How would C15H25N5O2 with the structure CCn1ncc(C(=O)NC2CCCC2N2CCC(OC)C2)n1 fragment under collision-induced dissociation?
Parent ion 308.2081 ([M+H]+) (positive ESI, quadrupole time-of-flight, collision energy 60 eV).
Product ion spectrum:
Intense [> 30 %]: 96.0199, 124.0513. Moderate [5–30 %]: 69.0088. Faint [≤ 5 %]: 67.0542.
